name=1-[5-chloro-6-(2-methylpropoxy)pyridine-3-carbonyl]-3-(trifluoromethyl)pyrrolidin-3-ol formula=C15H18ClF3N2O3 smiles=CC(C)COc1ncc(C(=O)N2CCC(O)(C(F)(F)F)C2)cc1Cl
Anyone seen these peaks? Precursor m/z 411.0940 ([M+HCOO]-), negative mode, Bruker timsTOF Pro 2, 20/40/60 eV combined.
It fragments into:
{295.0852, 100} [C14H16ClN2O3-]|{110.0243, 7} [C5H4NO2-]|{365.0881, 5} [C15H17ClF3N2O3-]|{154.9779, 4}|{127.9908, 4} [C5H3ClNO-]|{126.9837, 3}|{82.0290, 3} [C4H4NO-]|{411.0929, 2}
Collision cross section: 193.3
